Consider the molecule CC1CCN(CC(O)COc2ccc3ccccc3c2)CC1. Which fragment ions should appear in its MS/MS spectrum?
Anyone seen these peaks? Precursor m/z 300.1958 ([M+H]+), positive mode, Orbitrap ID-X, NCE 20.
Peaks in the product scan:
s > 30 % at m/z 300.196 [C19H26NO2+].
m 5–30 % at m/z 119.049, 156.138 [C9H18NO+], 165.070 [C13H9+].
w ≤ 5 % at m/z 112.112 [C7H14N+].
